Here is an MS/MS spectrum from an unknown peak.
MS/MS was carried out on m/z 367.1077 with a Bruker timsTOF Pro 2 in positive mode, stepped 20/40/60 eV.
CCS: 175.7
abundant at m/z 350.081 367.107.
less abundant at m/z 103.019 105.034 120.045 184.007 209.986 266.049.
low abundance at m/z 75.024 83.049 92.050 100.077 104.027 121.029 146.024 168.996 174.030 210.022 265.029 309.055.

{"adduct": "[M+H]+", "formula": "C15H18N4O5S", "smiles": "c1cc(C(N)=O)cc(S(=O)(=O)NCC2CCC(c3nc(C)no3)O2)c1"}
